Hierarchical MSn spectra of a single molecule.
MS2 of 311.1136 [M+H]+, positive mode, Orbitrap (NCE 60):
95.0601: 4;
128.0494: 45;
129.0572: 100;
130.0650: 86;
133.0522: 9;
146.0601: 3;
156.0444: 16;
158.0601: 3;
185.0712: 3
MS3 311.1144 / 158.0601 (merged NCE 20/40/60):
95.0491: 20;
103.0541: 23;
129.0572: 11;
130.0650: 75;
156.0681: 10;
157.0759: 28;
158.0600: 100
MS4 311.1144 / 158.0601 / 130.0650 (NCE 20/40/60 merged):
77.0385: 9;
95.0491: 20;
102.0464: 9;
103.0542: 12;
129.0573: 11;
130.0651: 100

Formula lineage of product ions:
C16H15N4O3+, minus C6H7N3O2 gives C10H8NO+, minus CO gives C9H8N+
FORMULA: C16H14N4O3
SMILES: O=C1NC(=O)N2CCN(C(=O)c3ccnc4ccccc34)CC12
